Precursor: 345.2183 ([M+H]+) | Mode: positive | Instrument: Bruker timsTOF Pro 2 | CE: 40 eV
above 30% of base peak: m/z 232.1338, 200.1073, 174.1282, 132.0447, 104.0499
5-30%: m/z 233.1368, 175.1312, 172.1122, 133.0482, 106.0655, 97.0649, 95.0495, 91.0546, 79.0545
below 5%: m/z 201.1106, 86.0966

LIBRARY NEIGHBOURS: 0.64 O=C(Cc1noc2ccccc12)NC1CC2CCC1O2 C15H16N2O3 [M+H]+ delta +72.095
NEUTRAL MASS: 344.2100
FORMULA: C20H28N2O3
FRAGMENTS: 232.1338 C14H18NO2+; 174.1282 C12H16N+; 132.0447 C8H6NO+
DIAGNOSTIC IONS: 91.0546 = benzyl/tropylium
SMILES: COC(=O)C1CCCC1NC(C(=O)N1CCCCC1)c1ccccc1
